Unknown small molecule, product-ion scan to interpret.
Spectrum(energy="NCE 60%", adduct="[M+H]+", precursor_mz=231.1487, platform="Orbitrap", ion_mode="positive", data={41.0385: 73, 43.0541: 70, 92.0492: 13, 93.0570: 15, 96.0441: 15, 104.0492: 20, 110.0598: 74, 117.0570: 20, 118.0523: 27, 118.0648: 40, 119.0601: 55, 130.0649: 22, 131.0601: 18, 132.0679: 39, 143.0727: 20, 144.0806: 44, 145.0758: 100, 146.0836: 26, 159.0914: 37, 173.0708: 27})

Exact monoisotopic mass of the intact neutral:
230.1419
Assign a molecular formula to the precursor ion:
C14H19N2O+
Major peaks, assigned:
173.0708 C10H9N2O+; 159.0914 C10H11N2+; 145.0758 C9H9N2+; 144.0806 C10H10N+; 119.0601 C7H7N2+; 118.0523 C7H6N2+; 43.0541 C3H7+; 41.0385 C3H5+
What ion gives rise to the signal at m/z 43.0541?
C3H7+
Interpret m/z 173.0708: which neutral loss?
C4H10
Give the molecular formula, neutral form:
C14H18N2O
Unsaturation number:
7
Class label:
Organoheterocyclic compounds / Pyrazolopyridines
Q: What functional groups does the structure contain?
ketone, pyridine, pyrazole
Structure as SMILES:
c1cccn2nc(C(C)C)c(C(=O)C(C)C)c12
Best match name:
ibudilast
